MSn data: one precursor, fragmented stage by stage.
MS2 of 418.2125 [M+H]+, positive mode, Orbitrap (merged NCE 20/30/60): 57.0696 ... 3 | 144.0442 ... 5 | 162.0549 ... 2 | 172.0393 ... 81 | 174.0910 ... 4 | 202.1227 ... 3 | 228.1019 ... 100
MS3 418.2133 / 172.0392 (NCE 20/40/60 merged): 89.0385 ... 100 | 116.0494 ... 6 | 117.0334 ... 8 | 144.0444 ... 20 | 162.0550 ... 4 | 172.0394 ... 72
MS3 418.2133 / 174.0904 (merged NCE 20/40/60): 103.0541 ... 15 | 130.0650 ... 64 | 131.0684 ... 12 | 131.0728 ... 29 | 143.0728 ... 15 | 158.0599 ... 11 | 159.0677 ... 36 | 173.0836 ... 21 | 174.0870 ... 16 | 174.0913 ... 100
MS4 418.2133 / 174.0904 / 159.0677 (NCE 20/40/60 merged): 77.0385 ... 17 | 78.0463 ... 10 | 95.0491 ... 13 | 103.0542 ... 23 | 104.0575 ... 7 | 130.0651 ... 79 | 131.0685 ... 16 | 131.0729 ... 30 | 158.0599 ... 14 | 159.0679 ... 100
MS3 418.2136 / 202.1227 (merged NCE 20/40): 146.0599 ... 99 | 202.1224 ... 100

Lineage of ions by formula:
C25H28N3O3+, minus C15H22N2O gives C10H6NO2+
C25H28N3O3+, minus C14H16N2O2 gives C11H12NO+, minus CH3 gives C10H9NO+
C25H28N3O3+, minus C12H12N2O2 gives C13H16NO+
Formula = C25H27N3O3
Class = Isoquinolones and derivatives
Smiles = COc1ccc2[nH]cc(CCNC(=O)c3cn(CC(C)C)c(=O)c4ccccc34)c2c1
